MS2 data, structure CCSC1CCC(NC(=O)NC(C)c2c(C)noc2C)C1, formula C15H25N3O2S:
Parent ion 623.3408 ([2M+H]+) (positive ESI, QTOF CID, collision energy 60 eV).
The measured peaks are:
peak_list = [(124.076, 1.00, "C7H10NO+"), (129.074, 0.83, "C7H13S+"), (172.079, 0.52, "C8H14NOS+"), (146.100, 0.40, "C7H16NS+"), (82.065, 0.23, "C5H8N+"), (127.089, 0.14), (67.054, 0.11, "C5H7+")]
CCS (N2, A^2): 249.2
